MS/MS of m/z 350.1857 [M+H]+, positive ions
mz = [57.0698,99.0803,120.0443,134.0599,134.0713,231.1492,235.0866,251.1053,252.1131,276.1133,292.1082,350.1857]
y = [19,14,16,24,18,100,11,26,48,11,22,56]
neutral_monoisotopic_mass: 349.1790. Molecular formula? C21H23N3O2. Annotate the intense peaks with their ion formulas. 292.1082 C17H14N3O2+, 252.1131 C15H14N3O+, 134.0599 C8H8NO+, 120.0443 C7H6NO+, 57.0698 C4H9+. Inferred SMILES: Cc1nc2ccccc2c(=O)n1-c1cccc(NC(=O)CC(C)(C)C)c1. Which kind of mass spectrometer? Orbitrap ID-X. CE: 60% (normalized).
